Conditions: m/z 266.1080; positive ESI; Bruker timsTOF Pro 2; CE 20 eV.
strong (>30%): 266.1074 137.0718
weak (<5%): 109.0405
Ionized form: [M+H]+. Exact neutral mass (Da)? 265.0997. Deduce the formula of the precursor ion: C11H16N5OS+. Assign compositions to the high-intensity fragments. 137.0718 C7H9N2O+, 109.0405 C5H5N2O+. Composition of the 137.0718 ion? C7H9N2O+. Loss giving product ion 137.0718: C4H7N3S. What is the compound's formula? C11H15N5OS. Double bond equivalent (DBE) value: 7. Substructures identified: amide, pyrazole. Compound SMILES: CCc1nnc(NC(=O)c2cc(C)n(CC)n2)s1.
